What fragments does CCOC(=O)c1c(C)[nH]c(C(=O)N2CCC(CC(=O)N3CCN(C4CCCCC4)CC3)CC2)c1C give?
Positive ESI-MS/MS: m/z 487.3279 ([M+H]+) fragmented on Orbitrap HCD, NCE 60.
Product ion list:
```text
82.0648 22.0
83.0488 3.1
83.0853 2.5
87.0913 16.7
126.0911 100.0
166.0499 3.4
169.1700 87.4
194.0815 2.9
276.2444 3.2
294.2552 3.6
```
